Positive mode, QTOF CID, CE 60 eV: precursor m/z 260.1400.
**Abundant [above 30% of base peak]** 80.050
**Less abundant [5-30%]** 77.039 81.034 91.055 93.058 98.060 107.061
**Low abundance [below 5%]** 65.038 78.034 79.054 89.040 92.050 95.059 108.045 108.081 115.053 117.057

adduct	[M+H]+
neutral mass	259.1321
formula	C14H17N3O2
smiles	CCOc1cccc(Cn2cnc(CC)cc2=O)n1
name	3-[(6-ethoxypyridin-2-yl)methyl]-6-ethyl-3,4-dihydropyrimidin-4-one
